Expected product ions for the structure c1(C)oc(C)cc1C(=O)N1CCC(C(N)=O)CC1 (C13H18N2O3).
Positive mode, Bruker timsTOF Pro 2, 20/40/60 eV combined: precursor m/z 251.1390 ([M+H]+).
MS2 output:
81.0338;7|123.0444;100|251.1388;5
